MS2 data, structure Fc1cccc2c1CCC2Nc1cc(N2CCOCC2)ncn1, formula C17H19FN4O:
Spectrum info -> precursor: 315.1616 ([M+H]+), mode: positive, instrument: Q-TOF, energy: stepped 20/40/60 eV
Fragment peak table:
93.0450: 5%
109.0452: 10% C7H6F+
115.0545: 22% C9H7+
133.0453: 11% C9H6F+
135.0610: 62% C9H8F+
137.0751: 10% C9H10F+
181.1091: 100% C8H13N4O+
315.1623: 81% C17H20FN4O+
Ion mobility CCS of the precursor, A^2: 176.7
